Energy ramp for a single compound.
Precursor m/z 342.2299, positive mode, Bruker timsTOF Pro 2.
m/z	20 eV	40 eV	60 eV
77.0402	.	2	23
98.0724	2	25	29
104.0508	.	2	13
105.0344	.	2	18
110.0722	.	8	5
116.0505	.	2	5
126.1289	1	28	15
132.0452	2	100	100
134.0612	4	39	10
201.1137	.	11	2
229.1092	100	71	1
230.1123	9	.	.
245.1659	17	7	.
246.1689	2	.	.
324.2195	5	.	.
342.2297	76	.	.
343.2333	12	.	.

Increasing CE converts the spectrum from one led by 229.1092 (C12H13N4O+) to one led by 132.0452 (C8H6NO+).
Name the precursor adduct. [M+H]+
For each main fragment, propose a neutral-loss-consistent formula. 245.1659 C15H21N2O+, 229.1092 C12H13N4O+, 201.1137 C11H13N4+, 134.0612 C8H8NO+, 132.0452 C8H6NO+, 105.0344 C7H5O+, 104.0508 C7H6N+, 98.0724 C4H8N3+
Which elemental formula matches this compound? C19H27N5O
What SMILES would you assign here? Cc1nnc(CNc2ccccc2C(=O)N2CC(C)CC(C)C2)n1C
Compound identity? N-[(4,5-dimethyl-4H-1,2,4-triazol-3-yl)methyl]-2-(3,5-dimethylpiperidine-1-carbonyl)aniline
